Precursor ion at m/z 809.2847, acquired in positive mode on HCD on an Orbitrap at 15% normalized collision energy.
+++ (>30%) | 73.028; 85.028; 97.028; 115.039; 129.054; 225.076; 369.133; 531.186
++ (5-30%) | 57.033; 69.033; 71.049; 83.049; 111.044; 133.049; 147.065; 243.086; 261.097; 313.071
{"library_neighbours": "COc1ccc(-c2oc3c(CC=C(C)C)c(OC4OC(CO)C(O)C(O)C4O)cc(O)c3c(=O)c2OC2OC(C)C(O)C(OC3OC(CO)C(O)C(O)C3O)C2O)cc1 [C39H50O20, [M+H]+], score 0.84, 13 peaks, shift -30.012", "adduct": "[M+H]+", "formula": "C38H48O19", "fragments": "531.186 C27H31O11+; 369.133 C21H21O6+; 225.076 C11H13O5+; 129.054 C6H9O3+; 115.039 C5H7O3+; 97.028 C5H5O2+; 85.028 C4H5O2+; 73.028 C3H5O2+", "class": "Flavonoid glycosides", "name": "Epimedin B", "smiles": "c1(=O)c(OC2OC(C)C(O)C(O)C2OC2OCC(O)C(O)C2O)c(-c2ccc(OC)cc2)oc2c(CC=C(C)C)c(OC3OC(CO)C(O)C(O)C3O)cc(O)c12"}
